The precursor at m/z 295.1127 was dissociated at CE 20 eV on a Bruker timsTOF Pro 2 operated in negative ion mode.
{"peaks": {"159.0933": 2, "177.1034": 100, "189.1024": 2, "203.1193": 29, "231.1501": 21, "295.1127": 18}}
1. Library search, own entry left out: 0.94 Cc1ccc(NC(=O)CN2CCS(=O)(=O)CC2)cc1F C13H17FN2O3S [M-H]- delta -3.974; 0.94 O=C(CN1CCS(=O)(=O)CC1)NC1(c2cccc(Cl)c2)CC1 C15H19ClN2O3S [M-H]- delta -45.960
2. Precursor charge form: [M-H]-
3. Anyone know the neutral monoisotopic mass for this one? 296.1195
4. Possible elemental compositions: C14H20N2O3S (+1.7 ppm), C11H18F6O2 (-3.8 ppm), C17H16F4 (+3.9 ppm), C10H19F2N4O2P (-4.7 ppm); 34 CHNOPSFCl formulas within 10 ppm
5. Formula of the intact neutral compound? C14H20N2O3S
6. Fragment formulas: 231.1501 C14H19N2O-, 203.1193 C12H15N2O-, 177.1034 C10H13N2O-
7. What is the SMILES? Cc1cccc(C)c1NC(=O)CN1CCS(=O)(=O)CC1
